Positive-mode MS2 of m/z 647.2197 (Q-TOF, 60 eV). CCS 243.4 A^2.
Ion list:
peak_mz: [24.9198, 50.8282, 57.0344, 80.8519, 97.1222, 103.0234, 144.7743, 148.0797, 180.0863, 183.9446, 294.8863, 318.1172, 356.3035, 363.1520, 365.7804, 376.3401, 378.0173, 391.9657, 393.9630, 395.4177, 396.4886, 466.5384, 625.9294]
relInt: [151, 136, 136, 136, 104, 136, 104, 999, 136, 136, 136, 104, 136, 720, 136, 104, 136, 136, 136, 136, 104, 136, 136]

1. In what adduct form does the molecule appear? [2M+Na]+
2. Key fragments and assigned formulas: 57.0344 C3H5O+
3. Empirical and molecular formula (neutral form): C14H20N2O4S
4. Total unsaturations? 6
5. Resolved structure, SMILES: Cc1ccc2c(c1)OCCN2S(=O)(=O)C(C)C(=O)N(C)C
